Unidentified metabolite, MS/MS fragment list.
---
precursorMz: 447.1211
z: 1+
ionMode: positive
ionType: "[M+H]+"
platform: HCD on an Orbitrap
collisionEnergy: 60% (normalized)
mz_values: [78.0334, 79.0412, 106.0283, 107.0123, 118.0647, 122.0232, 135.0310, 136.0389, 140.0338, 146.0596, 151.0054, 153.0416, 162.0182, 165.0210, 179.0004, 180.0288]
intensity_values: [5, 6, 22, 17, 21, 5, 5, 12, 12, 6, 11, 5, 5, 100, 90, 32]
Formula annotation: C24H19ClN4O3
Inferred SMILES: O=C(Cn1cccc(-c2nc(-c3ccc(Cl)cc3)no2)c1=O)N1CCCc2ccccc21
